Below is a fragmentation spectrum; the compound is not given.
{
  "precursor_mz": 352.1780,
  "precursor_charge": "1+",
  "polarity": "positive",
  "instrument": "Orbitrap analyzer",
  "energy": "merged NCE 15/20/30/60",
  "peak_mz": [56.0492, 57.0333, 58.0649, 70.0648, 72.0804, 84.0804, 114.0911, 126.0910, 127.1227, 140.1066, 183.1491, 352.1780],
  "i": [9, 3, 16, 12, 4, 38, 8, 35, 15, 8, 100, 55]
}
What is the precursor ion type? [M+H]+. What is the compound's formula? C18H26ClN3O2. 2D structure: C(C)(C(=O)Nc1cccc(Cl)c1C)N1CCCN(C(=O)CC)CC1.
